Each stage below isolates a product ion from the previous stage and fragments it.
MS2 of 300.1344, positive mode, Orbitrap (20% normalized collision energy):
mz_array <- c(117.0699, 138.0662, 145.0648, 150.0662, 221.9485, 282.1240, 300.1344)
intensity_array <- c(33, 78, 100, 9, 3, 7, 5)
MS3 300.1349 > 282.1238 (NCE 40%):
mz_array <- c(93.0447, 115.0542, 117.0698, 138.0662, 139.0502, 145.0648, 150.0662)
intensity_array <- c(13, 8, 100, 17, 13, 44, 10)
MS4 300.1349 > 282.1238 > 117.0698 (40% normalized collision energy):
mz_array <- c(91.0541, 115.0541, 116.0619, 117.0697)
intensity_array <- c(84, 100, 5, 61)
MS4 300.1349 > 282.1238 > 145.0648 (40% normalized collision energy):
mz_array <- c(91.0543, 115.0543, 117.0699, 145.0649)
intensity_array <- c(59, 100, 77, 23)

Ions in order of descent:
C16H18N3O3+ -(H2O)-> C16H16N3O2+ -(C7H7N3O2)-> C9H9+
C16H18N3O3+ -(H2O)-> C16H16N3O2+ -(C6H7N3O)-> C10H9O+
1. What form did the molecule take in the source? [M+H]+
2. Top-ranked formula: C16H17N3O3
3. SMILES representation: Cc1cc(C(=O)NCC(Cc2ccccc2)C(=O)O)ncn1
